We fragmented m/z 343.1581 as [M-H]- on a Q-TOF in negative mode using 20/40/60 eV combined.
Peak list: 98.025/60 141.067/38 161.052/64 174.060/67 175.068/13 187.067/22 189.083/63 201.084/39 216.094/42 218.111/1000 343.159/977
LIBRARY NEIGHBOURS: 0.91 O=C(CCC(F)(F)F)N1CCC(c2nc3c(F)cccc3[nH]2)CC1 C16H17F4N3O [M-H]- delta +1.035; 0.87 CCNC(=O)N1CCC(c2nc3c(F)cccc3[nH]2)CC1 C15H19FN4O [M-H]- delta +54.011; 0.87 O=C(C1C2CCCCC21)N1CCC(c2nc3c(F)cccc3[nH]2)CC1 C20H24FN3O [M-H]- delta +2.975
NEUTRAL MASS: 344.1649
CANDIDATE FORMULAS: C13H24F4N4S (-1.2 ppm), C18H21FN4O2 (+1.5 ppm), C11H29N4O4PS (+1.9 ppm); 55 CHNOPSFCl formulas within 10 ppm
FORMULA: C18H21FN4O2
FRAGMENTS: 218.111 C12H13FN3-, 174.060 C10H7FN2-, 161.052 C9H6FN2-
SMILES: C1C(=O)N(C)CC1C(=O)N1CCC(c2nc3c(F)cccc3[nH]2)CC1
